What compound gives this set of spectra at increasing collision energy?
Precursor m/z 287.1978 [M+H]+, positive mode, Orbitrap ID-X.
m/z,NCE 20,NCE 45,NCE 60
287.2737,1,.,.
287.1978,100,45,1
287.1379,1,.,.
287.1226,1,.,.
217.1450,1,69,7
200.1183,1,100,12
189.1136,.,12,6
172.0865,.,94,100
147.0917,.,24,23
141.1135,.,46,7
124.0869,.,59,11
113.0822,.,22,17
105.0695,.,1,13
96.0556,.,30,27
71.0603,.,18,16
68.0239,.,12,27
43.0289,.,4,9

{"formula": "C15H22N6", "smiles": "CCNc1nc(NCC)nc(Nc2ccc(C)c(C)c2)n1"}
